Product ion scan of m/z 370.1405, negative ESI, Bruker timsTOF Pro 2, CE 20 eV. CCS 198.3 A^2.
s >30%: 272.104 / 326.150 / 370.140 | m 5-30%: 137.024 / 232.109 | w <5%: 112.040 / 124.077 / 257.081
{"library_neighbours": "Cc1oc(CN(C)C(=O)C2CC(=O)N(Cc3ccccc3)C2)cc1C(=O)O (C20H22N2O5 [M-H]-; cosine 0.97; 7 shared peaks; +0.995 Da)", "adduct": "[M-H]-", "formula": "C19H21N3O5", "precursor_ion": "C19H20N3O5-", "fragments": "326.150 C18H20N3O3-, 232.109 C12H14N3O2-, 137.024 C7H5O3-", "smiles": "Cc1oc(CN(C)C(=O)C2CC(=O)N(Cc3ccccn3)C2)cc1C(=O)O"}
